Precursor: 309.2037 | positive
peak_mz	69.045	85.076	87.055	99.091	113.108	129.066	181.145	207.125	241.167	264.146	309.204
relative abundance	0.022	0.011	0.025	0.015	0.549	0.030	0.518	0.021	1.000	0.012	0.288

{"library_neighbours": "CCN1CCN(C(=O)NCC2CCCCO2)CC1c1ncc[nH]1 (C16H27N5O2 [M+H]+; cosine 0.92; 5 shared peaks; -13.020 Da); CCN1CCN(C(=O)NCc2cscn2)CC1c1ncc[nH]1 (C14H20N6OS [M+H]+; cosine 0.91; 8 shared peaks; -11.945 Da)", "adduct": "[M+H]+", "candidate_formulas": "C16H27F3O2 (+0.4 ppm), C14H24N6O2 (+1.1 ppm), C11H25FN6O3 (-2.6 ppm), C14H32N2OS2 (+2.7 ppm); 18 CHNOPSFCl formulas within 10 ppm", "formula": "C14H24N6O2", "fragments": "241.167 C11H21N4O2+; 181.145 C9H17N4+; 113.108 C6H13N2+", "smiles": "CCN1CCN(C(=O)NCCNC(C)=O)CC1c1ncc[nH]1", "instrument": "Bruker timsTOF Pro 2", "collision_energy": "20 eV", "ccs": "169.7"}
